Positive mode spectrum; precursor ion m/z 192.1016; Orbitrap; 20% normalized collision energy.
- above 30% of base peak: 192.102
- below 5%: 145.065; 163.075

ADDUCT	[M+H]+
NEUTRAL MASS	191.0946
FORMULA	C11H13NO2
FRAGMENTS	163.075 C10H11O2+
GROUPS	carboxylic acid; secondary amine; benzene ring
SMILES	O=C(O)c1ccc2c(c1)CCNCC2
